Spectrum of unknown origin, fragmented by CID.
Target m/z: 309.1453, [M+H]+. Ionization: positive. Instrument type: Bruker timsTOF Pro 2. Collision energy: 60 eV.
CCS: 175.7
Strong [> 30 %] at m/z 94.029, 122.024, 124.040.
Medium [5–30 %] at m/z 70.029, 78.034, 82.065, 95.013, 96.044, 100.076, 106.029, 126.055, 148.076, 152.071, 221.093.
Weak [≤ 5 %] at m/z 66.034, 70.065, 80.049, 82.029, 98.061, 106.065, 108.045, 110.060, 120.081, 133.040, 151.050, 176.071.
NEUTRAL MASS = 308.1372
PRECURSOR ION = C15H21N2O5+
FRAGMENTS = 124.040 C6H6NO2+; 122.024 C6H4NO2+; 94.029 C5H4NO+
FORMULA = C15H20N2O5
RDBE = 7
GROUPS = carboxylic acid, amide, alcohol, pyridine, piperidine
SMILES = CC(C)Oc1ccc(C(=O)N2CCCC(O)(C(=O)O)C2)cn1
